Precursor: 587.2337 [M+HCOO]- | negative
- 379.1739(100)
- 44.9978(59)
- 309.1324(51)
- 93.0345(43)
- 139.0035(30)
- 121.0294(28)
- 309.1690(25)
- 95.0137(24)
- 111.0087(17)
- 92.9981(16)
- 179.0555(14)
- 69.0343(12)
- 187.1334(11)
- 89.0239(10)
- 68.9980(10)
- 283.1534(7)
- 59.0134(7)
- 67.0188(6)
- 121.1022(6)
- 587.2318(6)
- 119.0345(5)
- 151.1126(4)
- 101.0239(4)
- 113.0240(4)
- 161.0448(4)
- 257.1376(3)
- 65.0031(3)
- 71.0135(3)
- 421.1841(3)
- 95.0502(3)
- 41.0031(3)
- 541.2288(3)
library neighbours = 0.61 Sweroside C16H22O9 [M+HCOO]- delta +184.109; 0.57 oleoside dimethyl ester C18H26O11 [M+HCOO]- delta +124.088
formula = C26H38O12
fragments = 379.1739 C20H27O7-, 309.1690 C17H25O5-, 309.1324 C16H21O6-, 139.0035 C6H3O4-, 121.0294 C7H5O2-, 95.0137 C5H3O2-, 93.0345 C6H5O-, 44.9978 CHO2-
groups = lactone, alcohol, glycoside
smiles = CC=C1C(OC2OC(CO)C(O)C(O)C2O)OC=C2C(=O)OC3CC(C(C)CO)C(COC(=O)CC21)C3C
name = Jasminin
main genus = Jasminum
instrument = Orbitrap ID-X, MSn scans merged into one pseudo-MS2
collision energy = merged NCE 20/30/40/60
